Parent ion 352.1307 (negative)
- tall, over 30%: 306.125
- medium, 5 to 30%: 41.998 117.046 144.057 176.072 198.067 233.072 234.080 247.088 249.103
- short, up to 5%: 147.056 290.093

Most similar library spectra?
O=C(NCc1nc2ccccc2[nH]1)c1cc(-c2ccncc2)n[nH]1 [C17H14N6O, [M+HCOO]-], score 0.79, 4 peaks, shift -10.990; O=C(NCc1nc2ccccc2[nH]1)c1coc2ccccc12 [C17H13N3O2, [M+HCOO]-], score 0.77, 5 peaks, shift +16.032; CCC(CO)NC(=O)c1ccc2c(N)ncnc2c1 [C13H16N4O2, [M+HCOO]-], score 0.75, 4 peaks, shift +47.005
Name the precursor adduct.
[M+HCOO]-
Monoisotopic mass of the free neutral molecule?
307.1321
Which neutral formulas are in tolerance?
C11H17N9S (-0.9 ppm), C18H17N3O2 (+1.4 ppm), C13H20F3N3S (-1.6 ppm), C15H21ClF3N (+3.4 ppm), C8H18FN9OS (-4.6 ppm); 18 CHNOPSFCl formulas within 5 ppm
Based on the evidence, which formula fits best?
C18H17N3O2
Neutral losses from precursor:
CH2O2 (formic acid from the adduct) to 306.125
Any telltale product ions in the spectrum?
41.998 = cyanate
Superclass/class:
Organoheterocyclic compounds / Benzodiazepines
Elucidated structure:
COc1ccc(C2Nc3ccccc3NC3=C2C(=O)NC3)cc1
Which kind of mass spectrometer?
Orbitrap ID-X, MSn scans merged into one pseudo-MS2
Which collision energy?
stepped or merged NCE 15/20/40/60
